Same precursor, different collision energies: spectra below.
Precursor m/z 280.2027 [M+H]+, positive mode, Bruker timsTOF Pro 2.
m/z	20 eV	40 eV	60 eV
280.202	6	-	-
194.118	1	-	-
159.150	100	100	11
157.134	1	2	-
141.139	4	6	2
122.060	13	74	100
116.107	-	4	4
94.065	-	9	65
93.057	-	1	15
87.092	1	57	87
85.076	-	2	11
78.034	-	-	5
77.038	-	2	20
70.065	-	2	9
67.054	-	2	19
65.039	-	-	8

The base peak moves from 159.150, C8H19N2O+, at the lowest energy to 122.060, C7H8NO+, at the highest.
Q: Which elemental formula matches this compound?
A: C15H25N3O2
Q: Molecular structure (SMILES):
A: C(C)C(CO)N1CCN(C(=O)c2[nH]c(C)cc2C)CC1
Q: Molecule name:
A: 2-[4-(3,5-dimethyl-1H-pyrrole-2-carbonyl)piperazin-1-yl]butan-1-ol
